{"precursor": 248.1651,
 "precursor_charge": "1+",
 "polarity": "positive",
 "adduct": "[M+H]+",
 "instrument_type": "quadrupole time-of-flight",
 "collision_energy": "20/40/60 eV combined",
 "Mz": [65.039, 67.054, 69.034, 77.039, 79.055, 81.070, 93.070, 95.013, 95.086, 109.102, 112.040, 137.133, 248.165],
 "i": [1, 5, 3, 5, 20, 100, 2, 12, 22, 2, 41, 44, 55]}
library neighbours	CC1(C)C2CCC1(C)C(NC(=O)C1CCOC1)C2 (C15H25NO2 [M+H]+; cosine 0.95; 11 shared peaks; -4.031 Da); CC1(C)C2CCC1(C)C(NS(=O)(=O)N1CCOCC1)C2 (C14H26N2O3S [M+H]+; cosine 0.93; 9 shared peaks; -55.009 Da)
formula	C15H21NO2
precursor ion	C15H22NO2+
smiles	CC1(C)C2CCC1(C)C(NC(=O)c1ccoc1)C2
name	N-{1,7,7-trimethylbicyclo[2.2.1]heptan-2-yl}furan-3-carboxamide
